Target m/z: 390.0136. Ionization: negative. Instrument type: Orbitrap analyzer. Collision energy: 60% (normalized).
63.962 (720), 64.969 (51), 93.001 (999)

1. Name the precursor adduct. [M-H]-
2. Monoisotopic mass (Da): 391.0205
3. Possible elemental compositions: C14H12ClF2N3O4S (+0.9 ppm), C15H7F6N3OS (-1.3 ppm), C10H19ClF4NO2PS2 (-2.7 ppm), C17H6ClN7O3 (-3.0 ppm), C13H15FN3O4PS2 (-4.3 ppm); 103 CHNOPSFCl formulas within 5 ppm
4. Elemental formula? C14H12ClF2N3O4S
5. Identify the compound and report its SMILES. CCS(=O)(=O)c1ncc(Cl)c(C(=O)Nc2ccc(OC(F)F)cc2)n1
6. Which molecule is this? 5-chloro-N-[4-(difluoromethoxy)phenyl]-2-(ethylsulfonyl)pyrimidine-4-carboxamide
